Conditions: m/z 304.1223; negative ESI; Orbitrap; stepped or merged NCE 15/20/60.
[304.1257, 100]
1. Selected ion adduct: [M+Cl]-
2. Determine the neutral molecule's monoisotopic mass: 269.1528
3. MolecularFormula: C16H19N3O
